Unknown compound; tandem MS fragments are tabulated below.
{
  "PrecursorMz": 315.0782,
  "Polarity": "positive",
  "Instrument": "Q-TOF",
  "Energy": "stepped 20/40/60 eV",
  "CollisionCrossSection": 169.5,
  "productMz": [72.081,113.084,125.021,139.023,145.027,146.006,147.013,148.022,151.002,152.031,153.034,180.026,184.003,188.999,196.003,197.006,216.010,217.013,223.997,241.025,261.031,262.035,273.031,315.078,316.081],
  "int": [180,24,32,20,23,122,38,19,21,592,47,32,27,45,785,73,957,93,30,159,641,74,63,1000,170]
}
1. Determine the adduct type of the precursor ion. [M+H]+
2. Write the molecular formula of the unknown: C14H13F3N2OS
3. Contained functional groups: amide, nitrile, thioether, benzene ring, trifluoromethyl
4. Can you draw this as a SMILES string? N#Cc1ccc(SCC(=O)NCC2CC2)cc1C(F)(F)F
